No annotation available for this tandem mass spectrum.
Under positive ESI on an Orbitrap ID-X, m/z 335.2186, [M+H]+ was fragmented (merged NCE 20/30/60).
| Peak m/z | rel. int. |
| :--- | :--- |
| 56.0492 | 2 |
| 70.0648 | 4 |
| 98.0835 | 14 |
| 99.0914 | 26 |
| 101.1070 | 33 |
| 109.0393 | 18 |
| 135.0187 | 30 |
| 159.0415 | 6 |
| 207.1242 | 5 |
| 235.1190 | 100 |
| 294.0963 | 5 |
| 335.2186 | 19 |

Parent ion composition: C16H27N6O2+. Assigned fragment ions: 235.1190 C11H15N4O2+, 207.1242 C10H15N4O+, 135.0187 C6H3N2O2+, 109.0393 C5H5N2O+, 101.1070 C5H13N2+, 99.0914 C5H11N2+, 98.0835 C5H10N2+, 70.0648 C4H8N+. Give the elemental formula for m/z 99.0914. C5H11N2+. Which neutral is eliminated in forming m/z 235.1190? C5H12N2. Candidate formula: C16H26N6O2. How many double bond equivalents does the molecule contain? 7. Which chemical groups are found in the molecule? amide; tertiary amine; piperazine; pyrazole. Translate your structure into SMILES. CN1CCN(C(=O)Cc2[nH]ncc2C(=O)N2CCN(C)CC2)CC1.
